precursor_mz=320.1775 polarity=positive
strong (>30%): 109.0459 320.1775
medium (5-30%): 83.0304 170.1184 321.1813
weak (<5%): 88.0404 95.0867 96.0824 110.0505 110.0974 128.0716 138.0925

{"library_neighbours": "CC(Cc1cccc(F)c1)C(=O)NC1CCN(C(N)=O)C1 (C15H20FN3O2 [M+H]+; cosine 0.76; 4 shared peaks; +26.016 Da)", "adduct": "[M+H]+", "formula": "C17H22FN3O2", "groups": "methoxy, benzene ring, piperidine, aryl fluoride", "smiles": "c1cc(Cc2noc(N3CCC(C)(COC)CC3)n2)ccc1F", "instrument": "Bruker timsTOF Pro 2", "collision_energy": "20/40/60 eV combined", "ccs": "177.9"}
